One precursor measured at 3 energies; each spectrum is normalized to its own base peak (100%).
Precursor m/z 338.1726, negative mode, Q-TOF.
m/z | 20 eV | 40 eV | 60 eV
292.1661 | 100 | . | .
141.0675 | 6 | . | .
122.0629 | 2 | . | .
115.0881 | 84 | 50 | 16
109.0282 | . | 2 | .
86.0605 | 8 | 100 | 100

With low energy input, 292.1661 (C15H22N3O3-) is the prominent product ion; with high energy input, 86.0605 (C4H8NO-) is.
{"adduct": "[M+HCOO]-", "fragments": "292.1661 C15H22N3O3-; 115.0881 C5H11N2O-; 86.0605 C4H8NO-", "formula": "C15H23N3O3", "smiles": "CCOc1ccccc1CNC(=O)NCC(C)(C)C(N)=O"}
